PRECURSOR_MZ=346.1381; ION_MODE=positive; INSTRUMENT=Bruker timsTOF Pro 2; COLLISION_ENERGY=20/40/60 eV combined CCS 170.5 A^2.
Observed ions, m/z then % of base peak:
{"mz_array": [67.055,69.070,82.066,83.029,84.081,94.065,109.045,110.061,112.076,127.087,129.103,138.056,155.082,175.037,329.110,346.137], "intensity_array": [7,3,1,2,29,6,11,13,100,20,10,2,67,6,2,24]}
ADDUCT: [M+H]+
FORMULA: C15H18F3N3O3
SMILES: NC(=O)C1CCN(C(=O)NCc2ccccc2OC(F)(F)F)CC1
